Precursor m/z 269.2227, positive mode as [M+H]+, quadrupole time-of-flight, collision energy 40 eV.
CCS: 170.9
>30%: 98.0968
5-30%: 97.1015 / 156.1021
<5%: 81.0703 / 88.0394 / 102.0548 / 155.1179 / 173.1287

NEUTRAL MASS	268.2151
PRECURSOR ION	C15H29N2O2+
FORMULA	C15H28N2O2
RDBE	3
SMILES	C(OC1CCCC(C)C1)C(=O)N1CCC(N)CC1C
